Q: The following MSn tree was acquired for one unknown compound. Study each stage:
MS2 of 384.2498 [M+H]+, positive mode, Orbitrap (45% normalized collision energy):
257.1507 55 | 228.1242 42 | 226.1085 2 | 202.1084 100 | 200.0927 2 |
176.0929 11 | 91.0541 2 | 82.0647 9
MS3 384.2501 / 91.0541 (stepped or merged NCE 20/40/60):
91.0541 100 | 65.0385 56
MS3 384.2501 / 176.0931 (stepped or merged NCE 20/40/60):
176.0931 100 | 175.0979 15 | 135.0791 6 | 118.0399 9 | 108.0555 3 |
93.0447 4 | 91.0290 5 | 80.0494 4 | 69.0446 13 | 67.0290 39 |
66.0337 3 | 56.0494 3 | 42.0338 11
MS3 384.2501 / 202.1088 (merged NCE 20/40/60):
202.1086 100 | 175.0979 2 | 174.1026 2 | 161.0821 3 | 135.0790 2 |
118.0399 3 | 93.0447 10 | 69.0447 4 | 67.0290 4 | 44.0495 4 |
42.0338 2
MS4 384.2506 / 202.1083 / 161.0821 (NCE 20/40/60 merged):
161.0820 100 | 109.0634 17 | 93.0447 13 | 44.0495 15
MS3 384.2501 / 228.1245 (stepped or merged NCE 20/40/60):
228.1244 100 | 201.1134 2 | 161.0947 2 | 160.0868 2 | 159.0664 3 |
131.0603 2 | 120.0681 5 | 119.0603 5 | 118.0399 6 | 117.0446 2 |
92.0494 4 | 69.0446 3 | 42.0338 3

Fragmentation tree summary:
C20H30N7O+, minus C12H20N2O gives C8H10N5+
C20H30N7O+, minus C10H18N2O gives C10H12N5+, minus C2H3N gives C8H9N4+
C20H30N7O+, minus C8H16N2O gives C12H14N5+
Which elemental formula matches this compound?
C20H29N7O
Canonical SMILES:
Cc1nc(N2CCN(CC(=O)N3CCC(C)CC3)CC2)cc(-n2cccn2)n1
